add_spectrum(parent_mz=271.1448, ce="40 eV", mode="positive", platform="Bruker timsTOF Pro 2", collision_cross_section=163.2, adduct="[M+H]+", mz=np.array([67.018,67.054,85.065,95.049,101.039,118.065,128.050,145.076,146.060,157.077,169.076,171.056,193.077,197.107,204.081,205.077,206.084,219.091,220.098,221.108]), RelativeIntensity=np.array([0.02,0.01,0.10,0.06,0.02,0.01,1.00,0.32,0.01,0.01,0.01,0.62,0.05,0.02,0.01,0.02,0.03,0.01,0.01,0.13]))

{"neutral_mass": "270.1368", "precursor_ion": "C16H19N2O2+", "fragments": "171.056 C10H7N2O+, 145.076 C9H9N2+, 128.050 C9H6N+", "formula": "C16H18N2O2", "rdbe": "9", "groups": "amide, methoxy, benzene ring, pyridine", "smiles": "COC1(CC(=O)Nc2cc3ccccc3cn2)CCC1", "name": "N-(isoquinolin-3-yl)-2-(1-methoxycyclobutyl)acetamide"}
